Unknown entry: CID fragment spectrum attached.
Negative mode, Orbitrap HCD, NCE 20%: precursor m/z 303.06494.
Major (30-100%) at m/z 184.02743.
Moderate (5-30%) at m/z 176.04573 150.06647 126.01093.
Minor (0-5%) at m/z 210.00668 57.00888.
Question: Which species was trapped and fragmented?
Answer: [M-H]-
Question: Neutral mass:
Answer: 304.0727
Question: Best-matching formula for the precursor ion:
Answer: C14H12ClN4O2-
Question: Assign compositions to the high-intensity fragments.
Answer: 184.02743 C7H7ClN3O-, 176.04573 C8H6N3O2-, 126.01093 C6H5ClN-
Question: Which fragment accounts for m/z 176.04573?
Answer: C8H6N3O2-
Question: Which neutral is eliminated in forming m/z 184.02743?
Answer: C7H5NO
Question: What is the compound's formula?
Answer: C14H13ClN4O2
Question: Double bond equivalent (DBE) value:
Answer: 10
Question: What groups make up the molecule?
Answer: urea; benzene ring; aryl chloride
Question: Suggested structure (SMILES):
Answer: O=C(NNC(=O)Nc1ccc(Cl)cc1)Nc1ccccc1
